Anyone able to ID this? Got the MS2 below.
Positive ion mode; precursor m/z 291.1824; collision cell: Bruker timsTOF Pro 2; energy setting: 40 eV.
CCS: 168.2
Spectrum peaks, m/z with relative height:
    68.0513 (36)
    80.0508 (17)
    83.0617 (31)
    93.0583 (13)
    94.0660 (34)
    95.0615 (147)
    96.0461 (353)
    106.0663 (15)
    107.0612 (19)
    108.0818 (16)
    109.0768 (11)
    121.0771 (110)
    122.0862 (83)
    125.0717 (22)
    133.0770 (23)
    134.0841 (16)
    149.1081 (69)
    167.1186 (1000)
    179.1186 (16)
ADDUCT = [M+H]+
NEUTRAL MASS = 290.1743
FRAGMENTS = 167.1186 C9H15N2O+; 96.0461 C5H6NO+; 95.0615 C5H7N2+
FORMULA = C15H22N4O2
RDBE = 7
SMILES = Cc1nocc1CNCC1CCCOC1c1ccnn1C
